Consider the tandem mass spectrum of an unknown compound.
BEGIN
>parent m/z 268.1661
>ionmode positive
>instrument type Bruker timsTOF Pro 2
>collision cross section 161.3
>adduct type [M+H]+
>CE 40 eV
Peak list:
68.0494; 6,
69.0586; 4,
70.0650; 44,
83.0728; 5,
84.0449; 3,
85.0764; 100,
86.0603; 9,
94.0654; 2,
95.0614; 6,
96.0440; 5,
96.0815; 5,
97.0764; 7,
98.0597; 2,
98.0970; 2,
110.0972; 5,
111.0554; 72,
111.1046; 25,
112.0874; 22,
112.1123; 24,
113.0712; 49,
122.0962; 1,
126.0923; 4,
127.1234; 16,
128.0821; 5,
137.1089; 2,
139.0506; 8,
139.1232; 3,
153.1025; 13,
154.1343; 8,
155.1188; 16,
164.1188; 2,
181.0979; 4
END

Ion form [M+H]+; neutral M computed as 268.1661 - 1.0073 = 267.1588.
Of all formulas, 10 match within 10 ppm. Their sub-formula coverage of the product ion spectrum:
C13H21N3O3 +2.0 ppm, 97%
C10H22FN3O4 -2.3 ppm, 49%
C11H23F2N3S +2.8 ppm, 57%
C7H22N7O2P +5.9 ppm, 75%
C11H18FN7 -7.3 ppm, 59%
The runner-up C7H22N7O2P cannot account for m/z 154.1343, which C13H21N3O3 explains as C8H16N3+.
C13H21N3O3 (+2.0 ppm, RDBE 5) gives the best fit to the product ions.
Annotated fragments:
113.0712 C5H9N2O+, loss of C8H13NO2
111.1046 C7H13N+, loss of C6H9N2O3
111.0554 C5H7N2O+, loss of C8H15NO2
85.0764 C4H9N2+, loss of C9H13NO3
70.0650 C4H8N+, loss of C9H14N2O3
Observed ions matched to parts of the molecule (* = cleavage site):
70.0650 *CN(*)C(C)C
All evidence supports C13H21N3O3 with the connectivity CCCc1nn(C2CCCN(C(C)C)C2=O)c(=O)o1.
